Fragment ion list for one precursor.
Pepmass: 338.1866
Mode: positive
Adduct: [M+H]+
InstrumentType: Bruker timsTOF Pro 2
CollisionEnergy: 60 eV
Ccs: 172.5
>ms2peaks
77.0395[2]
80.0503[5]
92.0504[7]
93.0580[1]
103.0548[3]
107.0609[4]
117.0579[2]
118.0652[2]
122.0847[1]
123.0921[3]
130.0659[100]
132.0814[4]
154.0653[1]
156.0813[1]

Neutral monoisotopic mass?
337.1790
Assign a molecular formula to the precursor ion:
C20H24N3O2+
Main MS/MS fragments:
132.0814 C9H10N+, 130.0659 C9H8N+, 123.0921 C7H11N2+, 107.0609 C6H7N2+, 92.0504 C6H6N+, 80.0503 C5H6N+
Ion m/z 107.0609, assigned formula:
C6H7N2+
Precursor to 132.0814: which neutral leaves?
C11H14N2O2
Is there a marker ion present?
77.0395 = phenyl
Which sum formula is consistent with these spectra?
C20H23N3O2
Double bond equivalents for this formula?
11
Detected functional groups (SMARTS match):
amide, benzene ring, pyridine
Any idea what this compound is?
3-(1-acetyl-2,3-dihydro-1H-indol-3-yl)-N-methyl-N-[(pyridin-4-yl)methyl]propanamide
Inferred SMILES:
CC(=O)N1CC(CCC(=O)N(C)Cc2ccncc2)c2ccccc21
